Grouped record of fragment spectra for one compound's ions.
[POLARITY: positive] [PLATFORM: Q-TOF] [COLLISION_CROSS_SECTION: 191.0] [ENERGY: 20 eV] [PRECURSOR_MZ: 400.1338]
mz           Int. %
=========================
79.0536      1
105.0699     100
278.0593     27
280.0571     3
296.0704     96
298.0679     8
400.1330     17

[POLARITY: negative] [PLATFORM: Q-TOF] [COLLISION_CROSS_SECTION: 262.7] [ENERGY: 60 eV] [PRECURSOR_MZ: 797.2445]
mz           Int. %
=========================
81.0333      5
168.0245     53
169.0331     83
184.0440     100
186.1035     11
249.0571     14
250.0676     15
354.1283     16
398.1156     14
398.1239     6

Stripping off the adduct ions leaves 399.1265 from 400.1338 as [M+H]+, 399.1259 from 797.2445 as [2M-H]-.
Formula	C20H21N3O4S
Fragments	from the [2M-H]- precursor, 354.1283 C19H20N3O2S-, 186.1035 C11H12N3-, 184.0440 C8H10NO2S-, 169.0331 C8H9O2S-
Smiles	Cc1cc(S(=O)(=O)Nc2ccn(C(C)c3ccccc3)n2)cc(C(=O)O)c1C
Name	2,3-dimethyl-5-{[1-(1-phenylethyl)-1H-pyrazol-3-yl]sulfamoyl}benzoic acid
